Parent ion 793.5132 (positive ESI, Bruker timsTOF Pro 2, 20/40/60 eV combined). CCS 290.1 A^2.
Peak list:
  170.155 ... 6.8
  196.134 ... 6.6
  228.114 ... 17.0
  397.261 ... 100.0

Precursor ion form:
[2M+H]+
Q: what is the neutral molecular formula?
C23H32N4O2
Annotated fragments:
397.261 C23H33N4O2+, 228.114 C13H14N3O+, 196.134 C11H18NO2+, 170.155 C10H20NO+
What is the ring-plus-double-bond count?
10
Compound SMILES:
CC(C)c1c(NC(=O)N2CCCC(C3CCCCO3)C2)cnn1-c1ccccc1
What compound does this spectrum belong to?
3-(oxan-2-yl)-N-[1-phenyl-5-(propan-2-yl)-1H-pyrazol-4-yl]piperidine-1-carboxamide
